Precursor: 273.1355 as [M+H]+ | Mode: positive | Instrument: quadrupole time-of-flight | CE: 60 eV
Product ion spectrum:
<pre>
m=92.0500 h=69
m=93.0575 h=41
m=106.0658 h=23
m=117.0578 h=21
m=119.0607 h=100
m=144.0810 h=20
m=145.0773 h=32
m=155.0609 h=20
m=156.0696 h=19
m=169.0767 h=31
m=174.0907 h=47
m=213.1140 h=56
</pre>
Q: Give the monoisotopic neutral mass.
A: 272.1273
Q: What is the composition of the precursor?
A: C14H17N4O2+
Q: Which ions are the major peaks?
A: 213.1140 C12H13N4+, 93.0575 C6H7N+, 92.0500 C6H6N+
Q: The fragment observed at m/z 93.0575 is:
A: C6H7N+
Q: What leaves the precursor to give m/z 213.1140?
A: C2H4O2
Q: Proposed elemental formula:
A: C14H16N4O2
Q: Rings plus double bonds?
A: 9
Q: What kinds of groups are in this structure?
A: ester, methoxy, pyridine
Q: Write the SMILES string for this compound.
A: COC(=O)C1CCc2nnc(-c3cccc(C)n3)n2C1
